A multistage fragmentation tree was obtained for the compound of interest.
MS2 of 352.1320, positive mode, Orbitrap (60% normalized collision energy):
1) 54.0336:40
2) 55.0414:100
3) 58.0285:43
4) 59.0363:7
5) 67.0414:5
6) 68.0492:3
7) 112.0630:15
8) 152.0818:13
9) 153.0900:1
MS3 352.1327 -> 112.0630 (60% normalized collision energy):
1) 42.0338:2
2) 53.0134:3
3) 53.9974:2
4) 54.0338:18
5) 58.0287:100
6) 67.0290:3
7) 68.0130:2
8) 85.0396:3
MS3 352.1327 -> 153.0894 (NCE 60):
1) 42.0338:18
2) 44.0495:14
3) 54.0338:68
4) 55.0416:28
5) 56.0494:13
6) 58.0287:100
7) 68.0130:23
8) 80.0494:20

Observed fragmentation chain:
C16H22N3O4S+ -(C11H14NO3S)-> C5H8N2O+
C16H22N3O4S+ -(C9H11O3S)-> C7H11N3O+
Adduct	[M+H]+
Formula	C16H21N3O4S
Smiles	n1c(C)c2c(n1C)OCCN2S(=O)(=O)c1ccc(OCC)c(C)c1
